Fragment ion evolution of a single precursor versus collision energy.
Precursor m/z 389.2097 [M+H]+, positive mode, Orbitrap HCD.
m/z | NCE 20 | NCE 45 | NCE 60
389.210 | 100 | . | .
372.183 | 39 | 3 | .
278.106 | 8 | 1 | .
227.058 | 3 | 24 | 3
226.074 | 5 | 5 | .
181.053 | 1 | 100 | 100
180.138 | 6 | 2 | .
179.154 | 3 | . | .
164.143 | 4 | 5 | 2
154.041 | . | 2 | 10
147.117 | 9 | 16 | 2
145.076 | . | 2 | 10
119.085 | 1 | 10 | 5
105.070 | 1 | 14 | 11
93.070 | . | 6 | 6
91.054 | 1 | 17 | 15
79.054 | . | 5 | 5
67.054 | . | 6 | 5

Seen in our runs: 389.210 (C21H30ClN4O+) tops the low-energy scan, 181.053 (C9H10ClN2+) tops the high-energy scan.
Dominant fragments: 372.183 C21H27ClN3O+; 181.053 C9H10ClN2+; 147.117 C11H15+; 105.070 C8H9+; 91.054 C7H7+
Molecular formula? C21H29ClN4O
Structure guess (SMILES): O=C(c1ccc(Cl)c(N2CCCC2)n1)N1CCCCC12CC1CCC(C2)N1
Compound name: 1'-[5-chloro-6-(pyrrolidin-1-yl)pyridine-2-carbonyl]-8-azaspiro[bicyclo[3.2.1]octane-3,2'-piperidine]
